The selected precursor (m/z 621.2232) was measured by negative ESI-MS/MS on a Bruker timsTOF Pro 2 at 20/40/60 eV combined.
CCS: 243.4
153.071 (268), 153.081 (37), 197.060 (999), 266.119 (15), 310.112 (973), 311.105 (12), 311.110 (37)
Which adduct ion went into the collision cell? [2M-H]-
MolecularFormula: C18H17NO4
Structure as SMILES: O=C(O)C1COCCN1C(=O)c1ccc(-c2ccccc2)cc1
